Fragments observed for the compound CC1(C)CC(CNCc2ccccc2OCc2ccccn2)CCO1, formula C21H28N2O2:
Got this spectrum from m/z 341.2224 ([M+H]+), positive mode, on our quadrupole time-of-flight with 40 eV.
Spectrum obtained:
92.0499 (37), 130.0658 (4), 154.0659 (3), 155.0728 (3), 156.0807 (5), 167.0729 (2), 168.0810 (6), 170.0969 (28), 180.0813 (4), 181.0891 (4), 183.0685 (12), 196.0762 (8), 198.0920 (100)
Ion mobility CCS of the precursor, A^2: 183.9
